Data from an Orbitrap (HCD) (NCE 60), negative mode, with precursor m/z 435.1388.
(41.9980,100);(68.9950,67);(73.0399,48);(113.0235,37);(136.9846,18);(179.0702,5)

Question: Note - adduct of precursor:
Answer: [M-H]-
Question: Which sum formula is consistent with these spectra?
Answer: C18H23F3N2O7
Question: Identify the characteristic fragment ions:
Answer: 41.9980 = cyanate
Question: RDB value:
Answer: 7
Question: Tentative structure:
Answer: CCOC(=O)C1C(c2cc(OC)c(OC)c(OC)c2)NC(=O)N(C)C1(O)C(F)(F)F
